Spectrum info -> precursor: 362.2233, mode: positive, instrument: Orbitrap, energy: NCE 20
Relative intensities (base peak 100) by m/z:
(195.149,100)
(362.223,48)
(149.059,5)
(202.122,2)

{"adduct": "[M+H]+", "formula": "C20H28FN3O2", "fragments": "195.149 C11H19N2O+", "smiles": "CC(C(=O)N(C)Cc1cccc(F)c1)N1CCC(N2CCCC2=O)CC1"}
